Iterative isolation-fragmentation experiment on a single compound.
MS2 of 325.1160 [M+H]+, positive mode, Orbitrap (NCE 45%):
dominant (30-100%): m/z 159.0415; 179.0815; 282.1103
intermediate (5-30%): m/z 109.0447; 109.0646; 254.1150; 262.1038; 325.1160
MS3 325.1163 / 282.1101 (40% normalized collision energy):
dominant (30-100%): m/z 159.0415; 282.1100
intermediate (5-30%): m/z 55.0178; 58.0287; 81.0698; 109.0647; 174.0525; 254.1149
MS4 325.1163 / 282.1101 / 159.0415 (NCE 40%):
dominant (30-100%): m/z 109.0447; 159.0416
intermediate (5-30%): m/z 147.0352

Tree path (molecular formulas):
C16H16F3N2O2+, minus CHNO gives C15H15F3NO+, minus C7H9NO gives C8H6F3+
What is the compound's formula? C16H15F3N2O2
Identify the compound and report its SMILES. CN1C(=O)NC(c2cccc(C(F)(F)F)c2)C2=C1CCCC2=O
